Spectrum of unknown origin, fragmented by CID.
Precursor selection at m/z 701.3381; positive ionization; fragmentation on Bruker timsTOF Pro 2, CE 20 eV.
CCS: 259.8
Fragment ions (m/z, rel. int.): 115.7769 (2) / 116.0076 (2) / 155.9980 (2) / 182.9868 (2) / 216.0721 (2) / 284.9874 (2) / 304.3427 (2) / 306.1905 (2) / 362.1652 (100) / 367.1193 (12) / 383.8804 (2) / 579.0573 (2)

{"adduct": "[2M+Na]+", "neutral_mass": "339.1729", "formula": "C15H25N5O2S", "smiles": "CC(C)(C)n1nc(C(C)(C)C)cc1NS(=O)(=O)c1cnn(C)c1"}
